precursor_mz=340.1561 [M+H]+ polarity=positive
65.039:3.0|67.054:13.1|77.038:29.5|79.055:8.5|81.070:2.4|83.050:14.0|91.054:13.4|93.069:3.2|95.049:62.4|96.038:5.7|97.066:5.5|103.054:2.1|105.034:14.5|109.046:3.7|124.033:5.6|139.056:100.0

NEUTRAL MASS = 339.1482
CANDIDATE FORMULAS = C17H22FNO5 (+1.8 ppm), C20H21NO4 (+5.2 ppm), C15H22ClN5O2 (+7.7 ppm); 45 CHNOPSFCl formulas within 10 ppm
FORMULA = C17H22FNO5
SMILES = C1CC(C(CNC(=O)Cc2ccc(OC)c(F)c2)C(=O)O)CCO1
INSTRUMENT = Bruker timsTOF Pro 2
COLLISION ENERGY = 60 eV
CCS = 176.8
